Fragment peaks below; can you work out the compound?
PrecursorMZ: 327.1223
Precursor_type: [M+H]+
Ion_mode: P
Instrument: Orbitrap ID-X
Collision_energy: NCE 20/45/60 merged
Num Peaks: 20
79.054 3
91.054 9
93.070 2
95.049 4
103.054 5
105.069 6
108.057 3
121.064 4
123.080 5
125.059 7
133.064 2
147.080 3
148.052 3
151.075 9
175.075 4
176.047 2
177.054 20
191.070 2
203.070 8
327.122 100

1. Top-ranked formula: C19H18O5
2. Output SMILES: COc1cccc(OCCOc2ccc3c(C)cc(=O)oc3c2)c1
